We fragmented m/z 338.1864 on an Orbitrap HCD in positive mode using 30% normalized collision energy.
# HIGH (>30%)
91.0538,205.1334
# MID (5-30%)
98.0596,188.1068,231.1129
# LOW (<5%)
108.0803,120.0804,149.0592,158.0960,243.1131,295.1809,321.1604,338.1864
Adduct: [M+H]+. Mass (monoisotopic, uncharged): 337.1790. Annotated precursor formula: C20H24N3O2+. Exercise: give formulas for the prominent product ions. 321.1604 C20H21N2O2+, 295.1809 C19H23N2O+, 231.1129 C13H15N2O2+, 205.1334 C12H17N2O+, 188.1068 C12H14NO+, 108.0803 C7H10N+, 98.0596 C5H8NO+, 91.0538 C7H7+. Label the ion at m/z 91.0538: C7H7+. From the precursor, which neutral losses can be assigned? H3N (ammonia) to 321.1604, CHNO (isocyanic acid) to 295.1809. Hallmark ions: 91.0538 = benzyl/tropylium. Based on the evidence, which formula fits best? C20H23N3O2. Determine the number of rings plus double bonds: 11. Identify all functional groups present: lactam; urea; benzene ring. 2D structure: Cc1ccc(N2CC(CNC(=O)NCc3ccccc3)CC2=O)cc1.
